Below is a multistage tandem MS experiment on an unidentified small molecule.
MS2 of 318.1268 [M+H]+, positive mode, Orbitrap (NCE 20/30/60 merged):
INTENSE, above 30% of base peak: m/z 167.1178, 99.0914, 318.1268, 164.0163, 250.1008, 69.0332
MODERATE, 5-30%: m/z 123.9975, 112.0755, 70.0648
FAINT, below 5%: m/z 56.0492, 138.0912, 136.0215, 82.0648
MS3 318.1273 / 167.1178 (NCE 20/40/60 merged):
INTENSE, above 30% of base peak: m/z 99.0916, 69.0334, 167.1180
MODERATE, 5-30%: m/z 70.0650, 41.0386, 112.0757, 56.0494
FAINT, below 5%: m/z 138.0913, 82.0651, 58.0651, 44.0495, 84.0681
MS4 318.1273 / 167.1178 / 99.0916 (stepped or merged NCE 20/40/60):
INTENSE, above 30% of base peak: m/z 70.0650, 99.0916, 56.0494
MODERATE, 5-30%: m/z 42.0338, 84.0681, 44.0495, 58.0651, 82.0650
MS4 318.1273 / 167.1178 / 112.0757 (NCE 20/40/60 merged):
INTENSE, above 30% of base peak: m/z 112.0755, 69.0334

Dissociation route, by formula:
C16H20N3O2S+, minus C7H5NOS gives C9H15N2O+, minus C4H4O gives C5H11N2+
C16H20N3O2S+, minus C7H5NOS gives C9H15N2O+, minus C3H5N gives C6H10NO+
Question: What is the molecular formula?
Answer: C16H19N3O2S
Question: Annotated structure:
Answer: O=C(C1CC1)N1CCN(Cc2nc(-c3ccco3)cs2)CC1
